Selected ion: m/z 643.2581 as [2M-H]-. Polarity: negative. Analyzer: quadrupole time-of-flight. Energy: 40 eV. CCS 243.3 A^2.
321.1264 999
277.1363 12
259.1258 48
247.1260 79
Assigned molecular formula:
C16H19FN2O4
What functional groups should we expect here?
carboxylic acid, amide, tertiary amine, benzene ring, piperazine, aryl fluoride
Give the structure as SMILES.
C1COCC1(C(=O)O)N1CCN(C(=O)c2ccc(F)cc2)CC1
Structure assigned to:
3-[4-(4-fluorobenzoyl)piperazin-1-yl]oxolane-3-carboxylic acid
